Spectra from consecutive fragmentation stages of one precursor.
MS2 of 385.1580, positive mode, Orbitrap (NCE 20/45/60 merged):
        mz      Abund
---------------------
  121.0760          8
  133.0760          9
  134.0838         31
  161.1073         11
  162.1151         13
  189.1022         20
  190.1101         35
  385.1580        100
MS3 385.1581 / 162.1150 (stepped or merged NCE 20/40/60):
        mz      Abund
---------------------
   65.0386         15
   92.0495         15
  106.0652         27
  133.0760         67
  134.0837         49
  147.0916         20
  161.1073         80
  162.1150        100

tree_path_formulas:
C21H25N2O3S+, minus C11H11O3S gives C10H14N2+
ADDUCT	[M+H]+
FORMULA	C21H24N2O3S
SMILES	O=C1CCCCN1c1cccc(NS(=O)(=O)c2ccc3c(c2)CCCC3)c1
